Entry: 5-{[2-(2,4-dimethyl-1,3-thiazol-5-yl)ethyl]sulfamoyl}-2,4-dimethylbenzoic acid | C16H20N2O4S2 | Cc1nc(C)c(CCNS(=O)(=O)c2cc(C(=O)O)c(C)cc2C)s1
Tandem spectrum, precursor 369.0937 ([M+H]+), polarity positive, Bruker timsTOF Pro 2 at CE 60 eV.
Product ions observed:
70.9956 6.5 / 77.0391 15.2 / 86.0187 5.8 / 91.0546 6.7 / 99.0269 9.7 / 103.0549 12.9 / 121.0654 6.6 / 126.0376 56.6 / 127.0453 100.0 / 131.0496 17.7 / 140.0535 8.8 / 149.0603 8.2
CCS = 174.3
